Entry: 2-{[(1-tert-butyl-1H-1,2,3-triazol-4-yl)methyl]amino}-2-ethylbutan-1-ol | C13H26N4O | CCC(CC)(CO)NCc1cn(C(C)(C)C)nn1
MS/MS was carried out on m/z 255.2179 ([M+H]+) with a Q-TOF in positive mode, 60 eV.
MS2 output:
- + below 5%: 70.041, 80.050, 83.086, 93.059, 108.081
- ++ 5-30%: 77.039, 99.067
- +++ above 30% of base peak: 82.041, 94.065
Collision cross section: 168.0
